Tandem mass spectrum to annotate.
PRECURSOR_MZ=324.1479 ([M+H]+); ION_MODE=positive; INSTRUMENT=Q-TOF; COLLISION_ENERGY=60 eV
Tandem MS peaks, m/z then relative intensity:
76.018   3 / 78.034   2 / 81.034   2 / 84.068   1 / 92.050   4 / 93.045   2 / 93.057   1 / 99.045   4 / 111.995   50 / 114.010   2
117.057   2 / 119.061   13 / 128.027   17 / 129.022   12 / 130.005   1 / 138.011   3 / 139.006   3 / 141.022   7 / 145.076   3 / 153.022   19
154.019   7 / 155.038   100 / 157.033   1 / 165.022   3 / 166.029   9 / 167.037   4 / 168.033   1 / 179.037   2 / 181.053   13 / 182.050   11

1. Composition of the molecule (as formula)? C16H22ClN3O2
2. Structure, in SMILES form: CCOC1CC(C(=O)N2CCN(c3ncccc3Cl)CC2)C1
